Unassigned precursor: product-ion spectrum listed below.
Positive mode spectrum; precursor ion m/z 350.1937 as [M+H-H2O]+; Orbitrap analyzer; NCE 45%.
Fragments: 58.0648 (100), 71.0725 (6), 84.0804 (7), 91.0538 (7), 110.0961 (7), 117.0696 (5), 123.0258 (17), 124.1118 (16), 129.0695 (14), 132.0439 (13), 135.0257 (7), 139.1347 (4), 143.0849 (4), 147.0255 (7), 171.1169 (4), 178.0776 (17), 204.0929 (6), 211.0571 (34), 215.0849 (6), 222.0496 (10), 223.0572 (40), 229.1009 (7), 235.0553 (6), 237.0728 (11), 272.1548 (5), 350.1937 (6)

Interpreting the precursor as [M+H-H2O]+ gives M = 350.1937 + 17.0033, i.e. 367.1970 Da.
How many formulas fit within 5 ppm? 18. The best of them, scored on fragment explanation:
C23H29NOS 0.0 ppm, 95%
C17H28F3NO4 -0.1 ppm, 69%
C15H25N7O4 +0.5 ppm, 82%
C13H27F2N7OS +1.1 ppm, 79%
The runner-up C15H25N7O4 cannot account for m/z 123.0258, which C23H29NOS explains as C7H7S+.
Selected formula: C23H29NOS (error 0.0 ppm, RDBE 10).
Interpreting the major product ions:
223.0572 C15H11S+, loss of C8H17N
211.0571 C14H11S+, loss of C9H17N
178.0776 C14H10+, loss of C9H18NS
123.0258 C7H7S+, loss of C16H21N
58.0648 C3H8N+, loss of C20H20S; dimethyliminium
Likely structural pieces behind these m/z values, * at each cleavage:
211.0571 *C1(*)c2ccccc2CSc2ccccc21
58.0648 *CN(C)C
Identified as 11-)2-)(dimethylamino)methyl(cyclohexyl(-6H-benzo)c()1(benzothiepin-11-ol (C23H29NOS); SMILES: CN(C)CC1CCCCC1C1(O)c2ccccc2CSc2ccccc21
